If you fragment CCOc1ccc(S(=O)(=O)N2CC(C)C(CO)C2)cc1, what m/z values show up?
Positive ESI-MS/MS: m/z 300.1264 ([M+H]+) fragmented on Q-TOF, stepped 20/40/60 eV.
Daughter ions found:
65.039,7[C5H5+] 77.039,34[C6H5+] 81.033,5[C5H5O+] 84.081,3[C5H10N+] 91.055,22[C7H7+] 92.026,4[C6H4O+] 93.034,4[C6H5O+] 93.070,2[C7H9+] 96.081,9[C6H10N+] 98.097,16[C6H12N+] 103.055,4[C8H7+] 109.029,28 114.092,18[C6H12NO+] 121.065,40[C8H9O+] 137.060,12 185.027,100[C8H9O3S+] 187.024,6 282.116,12[C14H20NO3S+] 300.127,56[C14H22NO4S+]
